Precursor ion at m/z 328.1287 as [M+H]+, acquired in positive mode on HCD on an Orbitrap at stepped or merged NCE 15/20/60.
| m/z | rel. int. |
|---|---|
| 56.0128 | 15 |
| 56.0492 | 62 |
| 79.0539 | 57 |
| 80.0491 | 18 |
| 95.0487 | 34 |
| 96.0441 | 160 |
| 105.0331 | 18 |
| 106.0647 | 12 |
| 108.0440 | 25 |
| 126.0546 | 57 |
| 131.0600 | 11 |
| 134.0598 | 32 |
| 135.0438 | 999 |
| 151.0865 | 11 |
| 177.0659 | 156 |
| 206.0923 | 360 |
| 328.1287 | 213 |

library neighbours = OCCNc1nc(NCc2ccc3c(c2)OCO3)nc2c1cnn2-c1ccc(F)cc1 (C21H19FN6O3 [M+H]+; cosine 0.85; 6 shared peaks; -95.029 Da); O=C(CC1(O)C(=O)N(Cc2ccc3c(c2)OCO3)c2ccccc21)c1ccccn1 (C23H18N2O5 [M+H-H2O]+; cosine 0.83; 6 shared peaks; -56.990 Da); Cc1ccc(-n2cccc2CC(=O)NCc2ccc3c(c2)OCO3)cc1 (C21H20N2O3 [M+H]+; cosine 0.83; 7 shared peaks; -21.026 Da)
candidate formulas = C17H17N3O4 (-1.5 ppm), C11H18N7O3P (+1.7 ppm), C9H19ClFN7O3 (-2.4 ppm), C10H23ClN5O3P (-3.9 ppm); 25 CHNOPSFCl formulas within 5 ppm
formula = C17H17N3O4
precursor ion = C17H18N3O4+
smiles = O=C(NCc1ccc2c(c1)OCO2)N1CC(Oc2cccnc2)C1
